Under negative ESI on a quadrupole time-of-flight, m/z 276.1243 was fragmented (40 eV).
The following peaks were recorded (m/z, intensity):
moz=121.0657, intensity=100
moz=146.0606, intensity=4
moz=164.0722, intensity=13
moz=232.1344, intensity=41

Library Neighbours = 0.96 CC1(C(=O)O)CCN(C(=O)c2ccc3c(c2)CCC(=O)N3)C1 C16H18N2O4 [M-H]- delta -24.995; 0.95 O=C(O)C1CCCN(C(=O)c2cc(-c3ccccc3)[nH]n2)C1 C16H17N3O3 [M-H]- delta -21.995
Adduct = [M-H]-
Formula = C15H19NO4
Precursor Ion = C15H18NO4-
Fragments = 232.1344 C14H18NO2-; 164.0722 C9H10NO2-; 146.0606 C9H8NO-; 121.0657 C8H9O-
Smiles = COCc1ccc(C(=O)N2CCCC(C(=O)O)C2)cc1
